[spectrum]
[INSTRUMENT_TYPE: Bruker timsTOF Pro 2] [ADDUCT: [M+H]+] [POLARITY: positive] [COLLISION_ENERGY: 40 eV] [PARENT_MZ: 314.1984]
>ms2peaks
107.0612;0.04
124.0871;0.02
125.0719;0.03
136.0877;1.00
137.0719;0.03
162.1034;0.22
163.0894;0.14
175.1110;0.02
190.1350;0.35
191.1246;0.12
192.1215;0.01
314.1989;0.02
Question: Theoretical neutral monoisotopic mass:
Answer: 313.1903
Question: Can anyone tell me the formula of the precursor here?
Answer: C17H24N5O+
Question: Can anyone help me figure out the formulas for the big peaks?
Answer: 190.1350 C11H16N3+, 162.1034 C9H12N3+, 136.0877 C7H10N3+
Question: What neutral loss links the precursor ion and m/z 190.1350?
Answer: C6H8N2O
Question: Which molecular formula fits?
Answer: C17H23N5O
Question: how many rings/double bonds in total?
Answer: 9
Question: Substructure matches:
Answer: alcohol, aniline nitrogen, pyridine, piperidine, pyrimidine
Question: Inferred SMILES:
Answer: CCc1cc(N2CCC(Nc3cc(CO)ccn3)CC2)ncn1
